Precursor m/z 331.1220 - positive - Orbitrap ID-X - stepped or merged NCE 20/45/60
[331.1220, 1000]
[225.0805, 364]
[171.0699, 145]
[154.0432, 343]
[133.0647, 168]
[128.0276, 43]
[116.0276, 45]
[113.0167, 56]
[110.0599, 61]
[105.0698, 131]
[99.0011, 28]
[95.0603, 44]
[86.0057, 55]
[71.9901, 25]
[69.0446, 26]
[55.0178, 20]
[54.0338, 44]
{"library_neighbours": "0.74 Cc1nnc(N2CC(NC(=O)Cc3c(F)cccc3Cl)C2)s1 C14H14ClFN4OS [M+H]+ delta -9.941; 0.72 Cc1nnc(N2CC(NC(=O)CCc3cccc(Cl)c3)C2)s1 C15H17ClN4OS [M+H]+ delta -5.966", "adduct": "[M+H]+", "neutral_mass": "330.1150", "formula": "C16H18N4O2S", "fragments": "225.0805 C9H13N4OS+; 171.0699 C6H11N4S+; 154.0432 C6H8N3S+; 133.0647 C9H9O+; 105.0698 C8H9+", "rdbe": "10", "smiles": "c12ccccc1CCC(C(=O)NC1CN(c3nnc(C)s3)C1)O2"}
